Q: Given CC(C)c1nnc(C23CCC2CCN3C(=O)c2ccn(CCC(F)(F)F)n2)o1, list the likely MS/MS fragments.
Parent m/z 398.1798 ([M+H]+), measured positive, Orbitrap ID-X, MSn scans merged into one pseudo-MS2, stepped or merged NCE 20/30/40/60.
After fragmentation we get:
95.0240 100
191.1179 87
191.0427 74
209.0533 39
286.1164 35
179.1179 26
190.1340 25
79.0542 24
77.0197 18
398.1799 17
107.0491 16
40.0182 16
